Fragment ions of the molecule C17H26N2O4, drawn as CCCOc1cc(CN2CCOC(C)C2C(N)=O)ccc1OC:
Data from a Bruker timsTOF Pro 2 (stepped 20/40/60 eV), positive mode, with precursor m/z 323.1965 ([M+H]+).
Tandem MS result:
>30%: [137.0604 [C8H9O2+], 179.1072 [C11H15O2+]]
5-30%: [94.0422 [C6H6O+], 122.0368 [C7H6O2+]]
Collision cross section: 181.7
